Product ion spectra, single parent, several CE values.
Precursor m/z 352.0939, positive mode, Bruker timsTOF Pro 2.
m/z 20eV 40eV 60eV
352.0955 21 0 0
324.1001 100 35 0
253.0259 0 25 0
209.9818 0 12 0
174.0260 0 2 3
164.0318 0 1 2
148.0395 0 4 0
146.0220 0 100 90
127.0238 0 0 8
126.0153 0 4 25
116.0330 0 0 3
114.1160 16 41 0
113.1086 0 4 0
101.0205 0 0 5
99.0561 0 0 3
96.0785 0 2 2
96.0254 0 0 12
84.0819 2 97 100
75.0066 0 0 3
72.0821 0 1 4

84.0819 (C5H10N+) becomes the base peak at high energy, while 324.1001 (C12H17F3N3O2S+) holds that role at low energy.
1. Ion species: [M+H]+
2. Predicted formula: C13H16F3N3O3S
3. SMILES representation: CC(C)C1C(=O)NCCN1S(=O)(=O)c1ccc(C(F)(F)F)nc1
